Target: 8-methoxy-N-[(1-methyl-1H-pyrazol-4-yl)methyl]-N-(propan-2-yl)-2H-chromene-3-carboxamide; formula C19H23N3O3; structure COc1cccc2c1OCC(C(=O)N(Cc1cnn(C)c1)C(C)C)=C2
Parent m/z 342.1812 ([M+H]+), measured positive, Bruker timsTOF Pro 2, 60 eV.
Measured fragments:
217.097	2
208.100	4
207.092	3
202.073	3
201.066	5
189.056	2
187.052	3
161.060	13
148.052	4
147.043	4
146.037	7
137.060	3
131.049	3
118.042	9
115.054	8
109.040	9
103.054	24
95.061	100
91.054	2
77.039	5
CCS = 190.8
